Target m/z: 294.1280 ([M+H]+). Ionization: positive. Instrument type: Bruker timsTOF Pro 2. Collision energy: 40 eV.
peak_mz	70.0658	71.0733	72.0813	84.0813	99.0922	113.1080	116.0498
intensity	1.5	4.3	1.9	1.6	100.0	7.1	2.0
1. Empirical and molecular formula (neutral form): C14H19N3O2S
2. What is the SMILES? Cc1ccc(C#N)cc1S(=O)(=O)N1CC(C)NC(C)C1
